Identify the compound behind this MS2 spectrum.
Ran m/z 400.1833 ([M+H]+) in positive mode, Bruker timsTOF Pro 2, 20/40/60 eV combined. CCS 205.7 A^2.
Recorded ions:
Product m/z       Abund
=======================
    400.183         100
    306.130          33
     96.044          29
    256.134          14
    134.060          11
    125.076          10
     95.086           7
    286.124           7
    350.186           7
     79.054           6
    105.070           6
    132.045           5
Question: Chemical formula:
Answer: C22H23F2N3O2
Question: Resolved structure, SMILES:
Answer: C1CC(C(=O)NCc2ccc(C(=O)Nc3ccncc3)cc2)CC2(C1)CC2(F)F
Question: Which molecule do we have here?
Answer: 1,1-difluoro-N-({4-[(pyridin-4-yl)carbamoyl]phenyl}methyl)spiro[2.5]octane-5-carboxamide
